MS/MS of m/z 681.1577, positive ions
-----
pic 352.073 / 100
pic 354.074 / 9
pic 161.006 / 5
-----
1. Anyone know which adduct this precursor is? [2M+Na]+
2. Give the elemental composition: C16H15N3O3S
3. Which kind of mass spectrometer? Bruker timsTOF Pro 2
4. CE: 60 eV
5. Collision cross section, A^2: 253.9
